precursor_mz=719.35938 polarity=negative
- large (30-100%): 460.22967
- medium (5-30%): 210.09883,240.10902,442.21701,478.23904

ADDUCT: [M-H]-
NEUTRAL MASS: 720.3667
FORMULA: C30H48N12O9
SMILES: CC(C)C(NC(=O)C(CC(=O)O)NC(=O)C(CO)NC(=O)C(N)Cc1cnc[nH]1)C(=O)NC(Cc1cnc[nH]1)C(=O)NC(CCCCN)C(N)=O
NAME: HSDVHK-NH2
INSTRUMENT: Orbitrap ID-X
COLLISION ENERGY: NCE 30
